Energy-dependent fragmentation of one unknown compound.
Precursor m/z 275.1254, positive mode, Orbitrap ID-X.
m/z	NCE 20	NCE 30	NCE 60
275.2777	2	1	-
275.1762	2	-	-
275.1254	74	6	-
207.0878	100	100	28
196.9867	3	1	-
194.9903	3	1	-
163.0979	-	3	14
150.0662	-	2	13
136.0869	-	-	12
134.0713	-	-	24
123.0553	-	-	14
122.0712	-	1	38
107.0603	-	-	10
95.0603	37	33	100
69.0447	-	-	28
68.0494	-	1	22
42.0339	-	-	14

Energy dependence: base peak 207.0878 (C9H11N4O2+) at low CE -> 95.0603 (C5H7N2+) at high CE.
1. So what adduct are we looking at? [M+H]+
2. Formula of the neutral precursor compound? C12H14N6O2
3. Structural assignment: Cn1c(=O)c2c(ncn2CCn2cccn2)n(C)c1=O
